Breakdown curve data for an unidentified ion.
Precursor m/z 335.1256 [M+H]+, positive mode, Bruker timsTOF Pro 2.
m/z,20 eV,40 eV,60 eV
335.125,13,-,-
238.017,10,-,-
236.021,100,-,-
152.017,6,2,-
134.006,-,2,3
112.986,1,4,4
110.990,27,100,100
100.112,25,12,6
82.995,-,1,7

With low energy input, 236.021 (C11H10NOS2+) is the prominent product ion; with high energy input, 110.990 (C5H3OS+) is.
fragments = 236.021 C11H10NOS2+; 110.990 C5H3OS+; 100.112 C6H14N+
formula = C17H22N2OS2
name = N-[2-(4-methylpiperidin-1-yl)-2-(thiophen-2-yl)ethyl]thiophene-2-carboxamide
smiles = CC1CCN(C(CNC(=O)c2cccs2)c2cccs2)CC1
